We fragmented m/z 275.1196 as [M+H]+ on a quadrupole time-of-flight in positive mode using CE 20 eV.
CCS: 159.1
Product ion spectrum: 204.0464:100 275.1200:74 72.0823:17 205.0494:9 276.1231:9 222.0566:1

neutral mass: 274.1118
precursor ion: C15H16FN2O2+
fragments: 204.0464 C11H7FNO2+; 72.0823 C4H10N+
neutral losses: C4H9N (pyrrolidine) to 204.0464
formula: C15H15FN2O2
rdbe: 9
groups: amide; benzene ring; pyridine; pyrrolidine; aryl fluoride
smiles: c12cc(F)cc(C)c1[nH]cc(C(=O)N1CCCC1)c2=O
